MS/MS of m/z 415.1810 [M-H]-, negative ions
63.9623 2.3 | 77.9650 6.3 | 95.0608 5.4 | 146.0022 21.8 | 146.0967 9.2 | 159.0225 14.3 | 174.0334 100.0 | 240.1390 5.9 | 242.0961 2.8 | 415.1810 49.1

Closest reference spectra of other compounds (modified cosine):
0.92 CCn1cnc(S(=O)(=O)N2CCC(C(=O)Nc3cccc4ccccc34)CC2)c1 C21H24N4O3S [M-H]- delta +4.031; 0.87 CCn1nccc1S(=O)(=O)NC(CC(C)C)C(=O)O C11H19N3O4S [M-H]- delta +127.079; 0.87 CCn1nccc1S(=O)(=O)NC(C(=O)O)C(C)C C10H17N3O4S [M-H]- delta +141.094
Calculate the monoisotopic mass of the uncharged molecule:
416.1882
Neutral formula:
C21H28N4O3S
What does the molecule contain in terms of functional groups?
amide, sulfonamide, benzene ring, piperidine, imidazole
Translate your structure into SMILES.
CCn1cnc(S(=O)(=O)N2CCC(C(=O)Nc3cccc4c3CCCC4)CC2)c1
Compound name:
1-[(1-ethyl-1H-imidazol-4-yl)sulfonyl]-N-(5,6,7,8-tetrahydronaphthalen-1-yl)piperidine-4-carboxamide
MS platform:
Orbitrap ID-X
Energy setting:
NCE 20/45/60 merged
